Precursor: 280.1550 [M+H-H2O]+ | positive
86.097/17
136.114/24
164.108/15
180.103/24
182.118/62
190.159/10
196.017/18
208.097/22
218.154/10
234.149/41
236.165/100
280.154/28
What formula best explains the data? C15H23NO5. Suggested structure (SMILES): C1CCC1(C(=O)O)C1(O)CCCN(C(=O)OC2CCC2)C1. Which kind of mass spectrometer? Bruker timsTOF Pro 2. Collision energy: 20 eV. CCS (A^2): 163.5.
